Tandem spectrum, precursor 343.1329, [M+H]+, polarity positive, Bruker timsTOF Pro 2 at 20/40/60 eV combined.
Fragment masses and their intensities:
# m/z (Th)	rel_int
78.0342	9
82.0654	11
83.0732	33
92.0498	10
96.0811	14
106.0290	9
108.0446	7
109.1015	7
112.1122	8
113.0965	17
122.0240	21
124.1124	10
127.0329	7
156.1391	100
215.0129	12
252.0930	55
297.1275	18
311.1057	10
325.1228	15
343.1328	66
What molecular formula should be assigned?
C15H22N2O5S
Connectivity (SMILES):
CCCC1(COC)CCCN1S(=O)(=O)c1ccc(C(=O)O)nc1
